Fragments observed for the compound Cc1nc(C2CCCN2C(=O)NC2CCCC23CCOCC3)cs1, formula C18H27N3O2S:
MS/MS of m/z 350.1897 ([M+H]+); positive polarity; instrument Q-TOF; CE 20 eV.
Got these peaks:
- Tall (30-100%): 169.0804 [C8H13N2S+] 350.1907 [C18H28N3O2S+]
- Medium (5-30%): 152.0539 [C8H10NS+] 195.0598 [C9H11N2OS+] 348.1749
- Short (0-5%): 171.0764
CCS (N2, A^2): 186.2
